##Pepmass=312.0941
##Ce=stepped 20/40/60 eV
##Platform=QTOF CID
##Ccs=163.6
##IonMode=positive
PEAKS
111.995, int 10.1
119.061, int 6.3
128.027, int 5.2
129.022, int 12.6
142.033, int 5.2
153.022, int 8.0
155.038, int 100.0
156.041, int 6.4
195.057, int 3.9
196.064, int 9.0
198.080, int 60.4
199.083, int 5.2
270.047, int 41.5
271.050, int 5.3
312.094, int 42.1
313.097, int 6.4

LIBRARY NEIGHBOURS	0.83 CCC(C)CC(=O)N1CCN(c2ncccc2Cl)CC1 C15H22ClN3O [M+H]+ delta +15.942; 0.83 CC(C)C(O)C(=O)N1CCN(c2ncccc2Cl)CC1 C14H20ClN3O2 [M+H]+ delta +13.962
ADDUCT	[M+H]+
FORMULA	C14H18ClN3OS
FRAGMENTS	270.047 C11H13ClN3OS+, 198.080 C9H13ClN3+, 155.038 C7H8ClN2+, 129.022 C5H6ClN2+, 111.995 C5H3ClN+
SMILES	C=CCSCC(=O)N1CCN(c2ncccc2Cl)CC1
NAME	1-[4-(3-chloropyridin-2-yl)piperazin-1-yl]-2-(prop-2-en-1-ylsulfanyl)ethan-1-one
